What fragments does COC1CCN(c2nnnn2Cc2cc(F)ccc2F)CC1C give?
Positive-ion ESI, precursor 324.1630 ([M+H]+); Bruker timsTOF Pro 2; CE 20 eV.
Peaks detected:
strong (>30%): 292.1374 [C14H16F2N5+] 324.1633 [C15H20F2N5O+]
medium (5-30%): 98.0966 [C6H12N+] 123.0922 127.0359 [C7H5F2+] 155.1187 167.0423 236.1248
CCS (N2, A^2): 168.5
